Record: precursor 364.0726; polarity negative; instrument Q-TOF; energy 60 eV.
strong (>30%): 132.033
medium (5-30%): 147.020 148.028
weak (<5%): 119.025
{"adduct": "[M-H]-", "candidate_formulas": "C14H15N5O5S (+1.3 ppm), C16H19ClF3NOS (-8.0 ppm), C9H19ClF2N5O4P (-8.9 ppm); 127 CHNOPSFCl formulas within 10 ppm", "formula": "C14H15N5O5S", "groups": "alcohol; sulfonamide; benzene ring; pyrrolidine; imidazole", "smiles": "Cc1noc(C2CC(O)CN2S(=O)(=O)c2ccc3[nH]c(=O)[nH]c3c2)n1"}
